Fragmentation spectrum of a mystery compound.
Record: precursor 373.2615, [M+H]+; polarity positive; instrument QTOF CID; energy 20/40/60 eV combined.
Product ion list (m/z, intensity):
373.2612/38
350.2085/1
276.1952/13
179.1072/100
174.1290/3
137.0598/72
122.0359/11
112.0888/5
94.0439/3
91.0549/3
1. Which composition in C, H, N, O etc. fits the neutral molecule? C21H32N4O2
2. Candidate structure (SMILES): CCCOc1cc(CN2CCCC(Cn3nc(C)nc3C)C2)ccc1OC
3. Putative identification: 3-[(3,5-dimethyl-1H-1,2,4-triazol-1-yl)methyl]-1-[(4-methoxy-3-propoxyphenyl)methyl]piperidine
